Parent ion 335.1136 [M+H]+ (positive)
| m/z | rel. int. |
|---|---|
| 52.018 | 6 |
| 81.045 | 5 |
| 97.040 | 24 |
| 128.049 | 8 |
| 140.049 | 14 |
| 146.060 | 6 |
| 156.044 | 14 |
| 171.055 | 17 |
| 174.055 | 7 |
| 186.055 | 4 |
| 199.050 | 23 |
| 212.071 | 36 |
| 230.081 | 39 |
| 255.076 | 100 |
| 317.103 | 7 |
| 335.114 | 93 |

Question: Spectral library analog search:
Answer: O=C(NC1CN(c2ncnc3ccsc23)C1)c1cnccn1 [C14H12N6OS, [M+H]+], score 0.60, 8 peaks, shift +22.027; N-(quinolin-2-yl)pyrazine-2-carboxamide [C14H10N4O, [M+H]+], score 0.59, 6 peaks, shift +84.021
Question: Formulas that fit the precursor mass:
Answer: C9H24FN4O2PS2 (+0.3 ppm), C18H14N4O3 (-0.8 ppm), C10H18N6O5S (+1.2 ppm); 41 CHNOPSFCl formulas within 5 ppm
Question: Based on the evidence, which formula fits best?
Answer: C18H14N4O3
Question: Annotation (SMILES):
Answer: n1ccncc1C(=O)Nc1cccc(-c2ccc3c(c2)OCCO3)n1
Question: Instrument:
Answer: Orbitrap ID-X, MSn scans merged into one pseudo-MS2
Question: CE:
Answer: merged NCE 15/20/40/45/60
